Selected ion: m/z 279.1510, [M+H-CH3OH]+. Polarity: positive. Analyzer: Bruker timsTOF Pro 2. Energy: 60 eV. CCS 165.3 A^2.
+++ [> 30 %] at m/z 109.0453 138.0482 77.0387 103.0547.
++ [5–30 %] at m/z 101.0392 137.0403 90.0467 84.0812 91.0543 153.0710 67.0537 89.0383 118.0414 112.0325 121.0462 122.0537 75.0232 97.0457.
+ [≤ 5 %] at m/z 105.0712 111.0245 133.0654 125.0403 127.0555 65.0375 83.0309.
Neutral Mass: 310.1693
Precursor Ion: C15H20FN2O2+
Fragments: 138.0482 C8H7FO+, 137.0403 C8H6FO+, 109.0453 C7H6F+, 103.0547 C8H7+, 77.0387 C6H5+
Formula: C16H23FN2O3
Smiles: COc1cc(C(C)NC(=O)NCC2(OC)CCC2)ccc1F
